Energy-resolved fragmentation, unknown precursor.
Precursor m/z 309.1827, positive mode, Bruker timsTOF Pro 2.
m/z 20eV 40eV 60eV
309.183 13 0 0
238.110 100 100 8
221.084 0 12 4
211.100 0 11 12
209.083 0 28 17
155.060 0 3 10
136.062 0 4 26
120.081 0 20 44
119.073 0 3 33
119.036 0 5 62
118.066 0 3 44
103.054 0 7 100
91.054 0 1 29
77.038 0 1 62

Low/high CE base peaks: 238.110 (C13H12N5+) / 103.054 (C8H7+).
Adduct: [M+H]+
Fragments: 238.110 C13H12N5+, 221.084 C13H9N4+, 136.062 C5H6N5+, 120.081 C8H10N+, 119.073 C8H9N+, 119.036 C5H3N4+, 118.066 C8H8N+, 103.054 C8H7+
Formula: C17H20N6
Smiles: c1ccc(C(CNc2ncnc3[nH]ncc23)N2CCCC2)cc1
